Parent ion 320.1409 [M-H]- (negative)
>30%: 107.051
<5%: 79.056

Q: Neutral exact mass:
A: 321.1477
Q: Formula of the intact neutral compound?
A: C19H19N3O2
Q: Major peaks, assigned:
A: 107.051 C7H7O-; 79.056 C6H7-
Q: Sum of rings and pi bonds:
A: 12
Q: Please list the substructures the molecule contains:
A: amide; phenol; benzene ring; pyrazole
Q: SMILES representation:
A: Cn1cc(CNC(=O)Cc2cccc(O)c2)c(-c2ccccc2)n1
Q: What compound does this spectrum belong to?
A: 2-(3-hydroxyphenyl)-N-[(1-methyl-3-phenyl-1H-pyrazol-4-yl)methyl]acetamide
Q: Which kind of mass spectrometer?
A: Bruker timsTOF Pro 2
Q: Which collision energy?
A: 40 eV
Q: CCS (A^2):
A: 180.7
